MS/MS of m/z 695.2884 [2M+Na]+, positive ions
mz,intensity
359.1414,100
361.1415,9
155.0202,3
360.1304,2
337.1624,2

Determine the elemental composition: C17H24N2O3S
Identify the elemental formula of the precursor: C34H48N4NaO6S2+
Which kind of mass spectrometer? Bruker timsTOF Pro 2
Energy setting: 40 eV
Collision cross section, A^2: 257.6
